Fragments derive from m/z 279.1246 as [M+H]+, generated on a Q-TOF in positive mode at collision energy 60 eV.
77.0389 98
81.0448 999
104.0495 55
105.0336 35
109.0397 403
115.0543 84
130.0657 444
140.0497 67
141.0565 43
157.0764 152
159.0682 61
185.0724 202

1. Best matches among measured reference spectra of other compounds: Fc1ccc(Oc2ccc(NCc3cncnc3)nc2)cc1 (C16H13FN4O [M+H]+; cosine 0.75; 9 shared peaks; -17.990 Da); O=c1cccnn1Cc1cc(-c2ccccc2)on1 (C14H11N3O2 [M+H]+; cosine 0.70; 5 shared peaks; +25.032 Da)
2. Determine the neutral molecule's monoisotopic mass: 278.1168
3. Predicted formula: C16H14N4O
4. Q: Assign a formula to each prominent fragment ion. 185.0724 C11H9N2O+, 157.0764 C10H9N2+, 109.0397 C5H5N2O+, 81.0448 C4H5N2+, 77.0389 C6H5+
5. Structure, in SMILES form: N(Cc1cncnc1)c1ccc(Oc2ccccc2)cn1
